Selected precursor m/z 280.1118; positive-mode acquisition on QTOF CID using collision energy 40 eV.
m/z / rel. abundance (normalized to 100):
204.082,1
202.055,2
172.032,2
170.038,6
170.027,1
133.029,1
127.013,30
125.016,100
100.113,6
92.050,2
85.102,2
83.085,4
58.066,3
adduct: [M+H-H2O]+
neutral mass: 297.1132
formula: C15H20ClNO3
smiles: CC(C)(NC(=O)Cc1cccc(Cl)c1)C(C)(C)C(=O)O
name: 3-[2-(3-chlorophenyl)acetamido]-2,2,3-trimethylbutanoic acid
